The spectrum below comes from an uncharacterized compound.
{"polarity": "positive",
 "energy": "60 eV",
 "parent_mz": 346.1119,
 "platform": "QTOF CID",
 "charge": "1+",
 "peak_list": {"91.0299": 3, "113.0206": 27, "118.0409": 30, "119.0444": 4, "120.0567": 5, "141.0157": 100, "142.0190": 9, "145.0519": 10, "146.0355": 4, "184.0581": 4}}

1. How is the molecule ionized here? [M+H]+
2. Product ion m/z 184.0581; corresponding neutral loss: C7H6N4O
3. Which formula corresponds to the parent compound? C16H13F2N5O2
4. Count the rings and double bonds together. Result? 12
5. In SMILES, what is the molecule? O=C(NCCNC(=O)c1nccn2ccnc12)c1ccc(F)cc1F
